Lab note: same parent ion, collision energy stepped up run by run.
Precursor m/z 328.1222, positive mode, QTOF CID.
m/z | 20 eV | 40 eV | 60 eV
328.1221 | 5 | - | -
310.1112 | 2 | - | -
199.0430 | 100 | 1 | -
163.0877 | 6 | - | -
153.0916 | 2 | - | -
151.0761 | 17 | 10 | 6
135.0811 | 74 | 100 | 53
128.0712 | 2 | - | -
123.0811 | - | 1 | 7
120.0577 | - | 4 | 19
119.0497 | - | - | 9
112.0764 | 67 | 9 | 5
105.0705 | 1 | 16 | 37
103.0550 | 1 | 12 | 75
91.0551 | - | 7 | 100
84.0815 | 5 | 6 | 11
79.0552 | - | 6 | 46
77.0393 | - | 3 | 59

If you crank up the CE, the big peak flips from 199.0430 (C9H11O3S+) to 91.0551 (C7H7+).
ADDUCT: [M+H]+
FRAGMENTS: 199.0430 C9H11O3S+; 135.0811 C9H11O+; 120.0577 C8H8O+; 112.0764 C6H10NO+; 105.0705 C8H9+; 103.0550 C8H7+; 91.0551 C7H7+; 84.0815 C5H10N+
FORMULA: C15H21NO5S
SMILES: COc1cc(C)c(S(=O)(=O)N(C)C2CC(C(=O)O)C2)c(C)c1
